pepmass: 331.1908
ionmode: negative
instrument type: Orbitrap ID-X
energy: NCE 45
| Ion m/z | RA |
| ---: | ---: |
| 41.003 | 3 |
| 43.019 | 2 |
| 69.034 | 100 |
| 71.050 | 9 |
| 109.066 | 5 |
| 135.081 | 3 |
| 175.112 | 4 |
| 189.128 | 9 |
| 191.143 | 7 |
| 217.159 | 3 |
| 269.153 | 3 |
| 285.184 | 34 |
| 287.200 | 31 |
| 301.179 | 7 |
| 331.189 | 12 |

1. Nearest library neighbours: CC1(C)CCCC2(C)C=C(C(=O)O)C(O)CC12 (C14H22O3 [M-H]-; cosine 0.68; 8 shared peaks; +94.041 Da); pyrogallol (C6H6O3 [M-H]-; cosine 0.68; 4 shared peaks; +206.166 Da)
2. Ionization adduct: [M-H]-
3. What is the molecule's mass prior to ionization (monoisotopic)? 332.1988
4. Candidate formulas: C15H29ClN4O2 (+0.5 ppm), C10H26F2N6O4 (-0.9 ppm), C21H29FS (+2.0 ppm), C20H28O4 (-2.1 ppm), C13H28N6O2S (-4.1 ppm); 11 CHNOPSFCl formulas within 5 ppm
5. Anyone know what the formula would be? C20H28O4
6. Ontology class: Lipids and lipid-like molecules > Prenol lipids > Diterpenoids
7. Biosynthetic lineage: Terpenoids; Diterpenoids
8. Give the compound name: 5-[2-(FURAN-3-YL)ETHYL]-8-HYDROXY-5,6,8A-TRIMETHYL-3,4,4A,6,7,8-HEXAHYDRONAPHTHALENE-1-CARBOXYLIC ACID
9. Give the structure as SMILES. c1cc(CCC2(C)C(C)CC(O)C3(C)C(C(=O)O)=CCCC23)co1
10. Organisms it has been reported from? Duranta erecta, Dodonaea viscosa
